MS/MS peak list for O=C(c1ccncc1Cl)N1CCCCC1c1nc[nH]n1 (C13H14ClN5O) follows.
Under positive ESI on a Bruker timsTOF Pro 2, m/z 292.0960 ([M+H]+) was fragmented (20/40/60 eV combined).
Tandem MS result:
above 30% of base peak at m/z 111.9954 [C5H3ClN+],114.0109 [C5H5ClN+],136.0873 [C7H10N3+],139.9902 [C6H3ClNO+],292.0963 [C13H15ClN5O+].
5-30% at m/z 76.0190 [C5H2N+],84.0814 [C5H10N+],84.9847,108.0561 [C5H6N3+],123.0668 [C5H7N4+],151.0983 [C7H11N4+],223.0639 [C11H12ClN2O+].
